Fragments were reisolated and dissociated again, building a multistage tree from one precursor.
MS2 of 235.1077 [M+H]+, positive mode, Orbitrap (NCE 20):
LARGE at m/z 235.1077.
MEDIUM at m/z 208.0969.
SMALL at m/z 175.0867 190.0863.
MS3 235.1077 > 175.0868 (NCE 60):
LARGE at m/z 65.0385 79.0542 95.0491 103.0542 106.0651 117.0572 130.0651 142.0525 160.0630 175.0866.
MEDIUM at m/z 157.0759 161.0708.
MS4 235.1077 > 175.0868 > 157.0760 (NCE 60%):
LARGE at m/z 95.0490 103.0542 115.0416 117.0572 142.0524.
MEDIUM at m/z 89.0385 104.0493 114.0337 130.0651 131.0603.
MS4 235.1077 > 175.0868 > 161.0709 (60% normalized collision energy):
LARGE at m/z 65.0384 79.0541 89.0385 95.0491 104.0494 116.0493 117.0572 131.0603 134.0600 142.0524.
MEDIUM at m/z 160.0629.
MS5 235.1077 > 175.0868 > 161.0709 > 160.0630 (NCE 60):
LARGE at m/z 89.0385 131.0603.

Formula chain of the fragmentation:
C12H15N2O3+ -(C2H4O2)-> C10H11N2O+ -(H2O)-> C10H9N2+
C12H15N2O3+ -(C2H4O2)-> C10H11N2O+ -(CH2)-> C9H9N2O+ -(H)-> C9H8N2O+
Formula	C12H14N2O3
Smiles	Cc1nc2onc(C)c2c(C)c1CCC(=O)O
